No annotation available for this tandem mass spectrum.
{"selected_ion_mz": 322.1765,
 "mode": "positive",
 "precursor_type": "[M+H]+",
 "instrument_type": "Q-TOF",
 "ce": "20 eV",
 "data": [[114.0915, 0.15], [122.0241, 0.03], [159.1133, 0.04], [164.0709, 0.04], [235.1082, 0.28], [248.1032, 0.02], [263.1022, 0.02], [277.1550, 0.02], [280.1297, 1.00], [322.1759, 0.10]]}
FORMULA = C16H23N3O4
SMILES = COCC1(C(N)=O)CCCN1C(=O)c1ccc(OC(C)C)nc1
